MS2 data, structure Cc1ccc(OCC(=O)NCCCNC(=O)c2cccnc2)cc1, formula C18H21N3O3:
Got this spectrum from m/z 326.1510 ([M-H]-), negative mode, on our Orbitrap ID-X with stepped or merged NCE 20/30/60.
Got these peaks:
major (>30%): [268.1455; 107.0499]
moderate (5-30%): [326.1520; 164.0713; 132.0814; 122.0245; 106.0660; 42.0094; 41.9981]
